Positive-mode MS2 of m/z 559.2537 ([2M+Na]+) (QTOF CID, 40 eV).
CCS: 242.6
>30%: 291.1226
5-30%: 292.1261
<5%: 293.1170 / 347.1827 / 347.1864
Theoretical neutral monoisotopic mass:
268.1324
Formula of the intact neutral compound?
C15H16N4O
Fragmentation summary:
291.1226 C15H16N4NaO+
